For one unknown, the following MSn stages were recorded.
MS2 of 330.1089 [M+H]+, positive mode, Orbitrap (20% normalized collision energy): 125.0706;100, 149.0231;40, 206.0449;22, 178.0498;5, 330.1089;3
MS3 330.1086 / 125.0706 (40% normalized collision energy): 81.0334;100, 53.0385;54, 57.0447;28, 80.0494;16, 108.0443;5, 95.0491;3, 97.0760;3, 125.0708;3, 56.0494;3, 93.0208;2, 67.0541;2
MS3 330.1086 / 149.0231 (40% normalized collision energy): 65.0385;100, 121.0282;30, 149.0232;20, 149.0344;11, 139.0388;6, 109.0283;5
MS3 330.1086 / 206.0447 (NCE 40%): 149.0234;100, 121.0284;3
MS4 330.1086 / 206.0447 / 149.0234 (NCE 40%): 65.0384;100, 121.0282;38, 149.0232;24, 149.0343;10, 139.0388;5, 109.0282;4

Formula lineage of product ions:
C16H16N3O5+, minus C10H7NO4 gives C6H9N2O+
C16H16N3O5+, minus C8H11N3O2 gives C8H5O3+
C16H16N3O5+, minus C6H8N2O gives C10H8NO4+, minus C2H3NO gives C8H5O3+
Formula: C16H15N3O5
Smiles: CC(=NNC(=O)CNC(=O)c1ccc2c(c1)OCO2)c1ccco1
Name: N-(2-{2-[1-(2-furyl)ethylidene]hydrazino}-2-oxoethyl)-1,3-benzodioxole-5-carboxamide
